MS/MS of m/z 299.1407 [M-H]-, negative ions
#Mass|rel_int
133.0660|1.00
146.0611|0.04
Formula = C17H20N2O3
Precursor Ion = C17H19N2O3-
Smiles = N(Cc1c(CC)noc1C)C(=O)C1COc2ccccc2C1
Name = N-[(3-ethyl-5-methyl-1,2-oxazol-4-yl)methyl]-3,4-dihydro-2H-1-benzopyran-3-carboxamide
Instrument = Bruker timsTOF Pro 2
Collision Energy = 40 eV
Ccs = 175.2
